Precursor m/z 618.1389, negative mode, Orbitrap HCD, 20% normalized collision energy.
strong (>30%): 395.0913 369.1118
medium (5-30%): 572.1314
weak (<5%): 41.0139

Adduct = [M+HCOO]-
Candidate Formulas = C25H22F3N7O4S (+0.2 ppm), C17H31Cl2F2N5O10 (-1.6 ppm), C22H30Cl2FN9S2 (-3.4 ppm); 336 CHNOPSFCl formulas within 5 ppm
Formula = C25H22F3N7O4S
Groups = aniline nitrogen; sulfonamide; urea; benzene ring; pyrimidine; trifluoromethyl
Smiles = CN(c1ccc(NC(=O)Nc2ccc(OC(F)(F)F)cc2)cc1)c1ccnc(Nc2cccc(S(N)(=O)=O)c2)n1
